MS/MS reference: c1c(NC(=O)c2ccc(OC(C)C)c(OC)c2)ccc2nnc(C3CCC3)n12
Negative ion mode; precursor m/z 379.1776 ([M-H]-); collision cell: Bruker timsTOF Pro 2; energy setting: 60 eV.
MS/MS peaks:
79.019  79
105.023  100
107.015  75
144.057  88
159.066  13
172.089  39
185.046  27
222.066  21
236.082  33
249.053  37
249.078  16
264.078  19
265.075  24
277.071  15
277.078  9
279.089  17
292.059  12
293.067  42
307.083  32
Ion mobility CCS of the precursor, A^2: 206.7
